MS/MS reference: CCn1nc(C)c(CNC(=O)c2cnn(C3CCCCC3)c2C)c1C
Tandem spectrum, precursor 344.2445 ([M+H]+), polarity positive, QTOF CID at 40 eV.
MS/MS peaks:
pic 137.108 / 1.00
pic 109.077 / 0.23
pic 125.108 / 0.12
pic 109.040 / 0.10
pic 191.118 / 0.04
